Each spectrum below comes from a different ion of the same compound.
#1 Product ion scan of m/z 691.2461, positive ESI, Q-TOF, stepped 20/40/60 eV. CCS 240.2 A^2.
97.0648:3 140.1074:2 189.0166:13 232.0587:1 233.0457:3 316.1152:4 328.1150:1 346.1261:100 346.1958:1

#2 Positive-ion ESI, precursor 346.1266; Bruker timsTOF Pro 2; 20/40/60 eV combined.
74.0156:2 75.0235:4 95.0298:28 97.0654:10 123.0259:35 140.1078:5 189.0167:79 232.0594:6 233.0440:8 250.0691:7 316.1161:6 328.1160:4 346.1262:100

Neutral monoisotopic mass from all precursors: 345.1194 from 691.2461 as [2M+H]+; 345.1193 from 346.1266 as [M+H]+.
FORMULA	C16H18F3NO4
FRAGMENTS	from the [M+H]+ precursor, 316.1161 C15H17F3NO3+; 250.0691 C10H11F3NO3+; 233.0440 C10H8F3O3+; 189.0167 C8H4F3O2+; 97.0654 C6H9O+
SMILES	O=C(c1ccccc1OC(F)(F)F)N1CCOC2(CCOCC2)C1
